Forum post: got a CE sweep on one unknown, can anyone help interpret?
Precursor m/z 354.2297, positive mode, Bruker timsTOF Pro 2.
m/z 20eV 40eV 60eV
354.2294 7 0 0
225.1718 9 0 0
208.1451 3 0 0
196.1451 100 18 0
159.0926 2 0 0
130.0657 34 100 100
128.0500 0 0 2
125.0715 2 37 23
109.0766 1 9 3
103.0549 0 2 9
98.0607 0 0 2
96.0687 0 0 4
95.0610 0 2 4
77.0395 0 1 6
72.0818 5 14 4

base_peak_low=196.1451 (C10H18N3O+); base_peak_high=130.0657 (C9H8N+)
{"adduct": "[M+H]+", "fragments": "196.1451 C10H18N3O+; 130.0657 C9H8N+; 125.0715 C6H9N2O+; 72.0818 C4H10N+", "formula": "C20H27N5O", "smiles": "CCN1CCOC(CNCc2cccc3cc[nH]c23)C1c1cnn(C)c1"}
